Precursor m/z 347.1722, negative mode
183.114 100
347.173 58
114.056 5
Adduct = [M-H]-
Candidate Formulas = C17H24N4O4 (-0.8 ppm), C10H21FN10O3 (+3.6 ppm), C11H26F2N4O6 (-7.4 ppm), C13H28N6OS2 (+8.3 ppm), C17H24F4N2O (-8.6 ppm); 37 CHNOPSFCl formulas within 10 ppm
Formula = C17H24N4O4
Smiles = c1c(C)cnc(OC)c1NC(=O)N1CCN(C(=O)C2CCCO2)CC1
Instrument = Bruker timsTOF Pro 2
Collision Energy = 20 eV
Ccs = 193.7
